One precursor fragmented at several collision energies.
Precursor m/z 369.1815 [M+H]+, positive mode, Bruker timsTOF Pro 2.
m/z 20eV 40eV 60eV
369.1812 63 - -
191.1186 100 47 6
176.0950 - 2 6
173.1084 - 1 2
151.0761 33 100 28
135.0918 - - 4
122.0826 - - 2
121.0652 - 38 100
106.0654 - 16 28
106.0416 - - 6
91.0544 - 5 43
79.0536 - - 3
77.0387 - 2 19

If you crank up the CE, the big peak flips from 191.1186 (C11H15N2O+) to 121.0652 (C8H9O+).
{"formula": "C21H24N2O4", "smiles": "COc1ccc(CC(=O)Nc2ccc(N3CCCC3=O)c(C)c2)c(OC)c1"}
